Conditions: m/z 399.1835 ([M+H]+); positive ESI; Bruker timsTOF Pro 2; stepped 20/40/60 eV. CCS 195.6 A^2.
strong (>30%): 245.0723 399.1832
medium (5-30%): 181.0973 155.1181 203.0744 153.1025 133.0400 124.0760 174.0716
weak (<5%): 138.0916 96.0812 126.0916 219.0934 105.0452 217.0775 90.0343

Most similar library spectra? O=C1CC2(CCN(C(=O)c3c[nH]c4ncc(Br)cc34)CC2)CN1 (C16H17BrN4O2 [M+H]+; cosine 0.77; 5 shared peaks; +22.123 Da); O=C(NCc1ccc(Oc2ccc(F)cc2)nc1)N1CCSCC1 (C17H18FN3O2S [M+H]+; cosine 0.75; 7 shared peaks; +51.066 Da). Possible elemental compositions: C21H23FN4O3 (+2.0 ppm), C18H30ClF3N2S (-2.0 ppm), C11H21F3N10O3 (+3.0 ppm), C24H22N4O2 (+4.9 ppm), C16H32ClN2O5P (+6.2 ppm); 106 CHNOPSFCl formulas within 10 ppm. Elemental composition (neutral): C21H23FN4O3. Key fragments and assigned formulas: 245.0723 C13H10FN2O2+, 181.0973 C9H13N2O2+, 174.0716 C11H9FN+, 155.1181 C8H15N2O+, 153.1025 C8H13N2O+, 138.0916 C8H12NO+, 133.0400 C7H5N2O+, 124.0760 C7H10NO+. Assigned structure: CN1CC2C(CCCN2C(=O)NCc2ccnc(Oc3ccc(F)cc3)c2)C1=O.
